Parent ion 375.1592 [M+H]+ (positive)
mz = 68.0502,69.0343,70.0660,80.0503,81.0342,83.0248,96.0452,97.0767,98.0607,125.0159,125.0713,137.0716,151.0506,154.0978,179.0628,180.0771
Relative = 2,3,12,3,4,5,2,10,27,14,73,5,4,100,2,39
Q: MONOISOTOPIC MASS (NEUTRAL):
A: 374.1510
Q: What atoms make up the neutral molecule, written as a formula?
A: C19H23ClN4O2
Q: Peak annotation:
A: 180.0771 C8H10N3O2+; 154.0978 C7H12N3O+; 125.0713 C6H9N2O+
Q: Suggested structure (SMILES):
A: Cc1noc(C2CCN(C(=O)NC3CCC(c4ccc(Cl)cc4)C3)C2)n1
Q: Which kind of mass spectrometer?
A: Bruker timsTOF Pro 2
Q: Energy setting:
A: 40 eV
Q: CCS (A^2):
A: 196.8
